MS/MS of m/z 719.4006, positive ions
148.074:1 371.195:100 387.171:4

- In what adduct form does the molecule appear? [2M+Na]+
- Suggest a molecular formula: C19H28N2O4
- Assigned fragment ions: 371.195 C19H28N2NaO4+
- rdbe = 7
- What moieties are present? carboxylic acid; urea; benzene ring; piperidine
- Connectivity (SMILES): c1cc(CCNC(=O)N2CC(C)CC(C(=O)O)C2)ccc1OC(C)C
- MS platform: Bruker timsTOF Pro 2
- CE: 40 eV
- CCS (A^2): 254.7
